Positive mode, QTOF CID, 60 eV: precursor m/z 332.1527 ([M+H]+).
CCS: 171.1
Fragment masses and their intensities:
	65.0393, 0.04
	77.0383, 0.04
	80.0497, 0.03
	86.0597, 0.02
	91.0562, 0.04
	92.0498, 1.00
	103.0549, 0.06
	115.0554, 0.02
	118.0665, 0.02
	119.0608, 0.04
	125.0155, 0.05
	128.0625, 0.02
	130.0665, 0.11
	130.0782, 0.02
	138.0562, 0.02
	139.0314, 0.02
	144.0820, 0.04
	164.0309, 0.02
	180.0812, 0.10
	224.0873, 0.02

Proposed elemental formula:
C18H22ClN3O
Give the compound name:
[2-(2-chlorophenyl)-2-(morpholin-4-yl)ethyl][(pyridin-3-yl)methyl]amine
Propose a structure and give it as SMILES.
Clc1ccccc1C(CNCc1cccnc1)N1CCOCC1
